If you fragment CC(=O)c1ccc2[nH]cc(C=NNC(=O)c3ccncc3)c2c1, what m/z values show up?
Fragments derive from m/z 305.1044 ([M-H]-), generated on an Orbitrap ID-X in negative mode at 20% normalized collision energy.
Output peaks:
41.9980:2[CNO-] 183.0553:13 305.1031:100[C17H13N4O2-]
